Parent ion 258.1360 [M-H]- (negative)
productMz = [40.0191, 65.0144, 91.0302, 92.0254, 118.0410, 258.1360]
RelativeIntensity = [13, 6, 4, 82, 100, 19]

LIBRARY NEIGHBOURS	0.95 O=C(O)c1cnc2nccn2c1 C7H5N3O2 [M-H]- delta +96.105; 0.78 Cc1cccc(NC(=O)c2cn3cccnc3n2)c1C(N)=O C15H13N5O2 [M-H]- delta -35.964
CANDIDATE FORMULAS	C13H17N5O (-0.1 ppm), C10H18FN5O2 (-4.5 ppm), C8H17F4N5 (+4.9 ppm); 4 CHNOPSFCl formulas within 5 ppm
FORMULA	C13H17N5O
SMILES	CC1NCCCC1NC(=O)c1cnc2nccn2c1
NAME	rac-N-[(2R,3R)-2-methylpiperidin-3-yl]imidazo[1,2-a]pyrimidine-6-carboxamide
INSTRUMENT	Orbitrap ID-X, MSn scans merged into one pseudo-MS2
COLLISION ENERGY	NCE 20/30/40/60 merged
